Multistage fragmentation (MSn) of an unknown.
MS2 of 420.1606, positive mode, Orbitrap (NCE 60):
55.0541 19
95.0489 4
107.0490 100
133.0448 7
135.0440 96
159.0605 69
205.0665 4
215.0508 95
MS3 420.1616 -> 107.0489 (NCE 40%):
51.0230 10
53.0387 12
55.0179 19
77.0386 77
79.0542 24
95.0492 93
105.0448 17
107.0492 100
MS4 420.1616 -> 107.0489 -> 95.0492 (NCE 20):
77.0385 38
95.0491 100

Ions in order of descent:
C25H23FNO4+ -(C18H16FNO3)-> C7H7O+ -(C)-> C6H7O+
{"adduct": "[M+H]+", "formula": "C25H22FNO4", "smiles": "O=C(O)c1ccc(CN(CC2CC2)C(=O)c2ccc(Oc3ccccc3F)cc2)cc1"}
